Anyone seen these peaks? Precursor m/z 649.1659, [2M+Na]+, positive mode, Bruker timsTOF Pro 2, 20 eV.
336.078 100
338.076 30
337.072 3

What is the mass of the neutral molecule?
313.0881
Which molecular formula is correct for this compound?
C15H17ClFNO3
Which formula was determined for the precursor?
C30H34Cl2F2N2NaO6+
